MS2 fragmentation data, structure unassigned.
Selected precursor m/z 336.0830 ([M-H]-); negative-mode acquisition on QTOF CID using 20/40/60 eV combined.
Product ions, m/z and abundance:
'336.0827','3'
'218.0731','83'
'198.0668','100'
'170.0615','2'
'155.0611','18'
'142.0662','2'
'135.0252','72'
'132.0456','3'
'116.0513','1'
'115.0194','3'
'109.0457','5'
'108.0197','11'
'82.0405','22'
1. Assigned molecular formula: C15H16FN3O3S
2. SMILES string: O=C(Cc1ccccc1F)Nc1ccnn1C1CCS(=O)(=O)C1
